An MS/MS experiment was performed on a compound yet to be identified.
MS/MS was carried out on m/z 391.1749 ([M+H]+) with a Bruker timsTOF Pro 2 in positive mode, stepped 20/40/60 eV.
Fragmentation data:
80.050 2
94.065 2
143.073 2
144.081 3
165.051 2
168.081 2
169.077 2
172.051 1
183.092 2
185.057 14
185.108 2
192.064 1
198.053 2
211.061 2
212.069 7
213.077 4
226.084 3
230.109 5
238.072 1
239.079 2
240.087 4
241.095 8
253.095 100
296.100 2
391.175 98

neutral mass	390.1667
precursor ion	C20H22F3N4O+
fragments	253.095 C13H12F3N2+, 241.095 C12H12F3N2+, 240.087 C12H11F3N2+, 230.109 C13H13FN3+
formula	C20H21F3N4O
rdbe	11
groups	amide, nitrile, benzene ring, pyrazole, trifluoromethyl
smiles	Cc1cc(C)n(-c2ccc(CNC(=O)C3(C#N)CCCC3)c(C(F)(F)F)c2)n1
name	1-cyano-N-{[4-(3,5-dimethyl-1H-pyrazol-1-yl)-2-(trifluoromethyl)phenyl]methyl}cyclopentane-1-carboxamide
